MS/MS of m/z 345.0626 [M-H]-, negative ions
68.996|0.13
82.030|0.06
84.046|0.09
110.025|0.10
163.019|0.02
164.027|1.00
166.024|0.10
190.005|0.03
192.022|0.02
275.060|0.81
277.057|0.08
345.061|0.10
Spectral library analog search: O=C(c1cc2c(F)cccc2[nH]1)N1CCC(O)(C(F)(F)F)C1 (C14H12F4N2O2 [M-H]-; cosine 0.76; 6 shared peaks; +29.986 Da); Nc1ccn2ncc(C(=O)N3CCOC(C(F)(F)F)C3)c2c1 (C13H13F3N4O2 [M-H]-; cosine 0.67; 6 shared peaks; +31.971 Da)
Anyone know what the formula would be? C15H14ClF3N2O2
What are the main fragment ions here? 275.060 C14H12ClN2O2-; 164.027 C9H7ClN-; 110.025 C5H4NO2-; 84.046 C4H6NO-; 68.996 CF3-
Compound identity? 1-(5-chloro-2-methyl-1H-indole-3-carbonyl)-3-(trifluoromethyl)pyrrolidin-3-ol
Putative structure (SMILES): c12ccc(Cl)cc1c(C(=O)N1CCC(O)(C(F)(F)F)C1)c(C)[nH]2
Instrument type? Bruker timsTOF Pro 2
Collision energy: 40 eV
CCS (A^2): 169.4
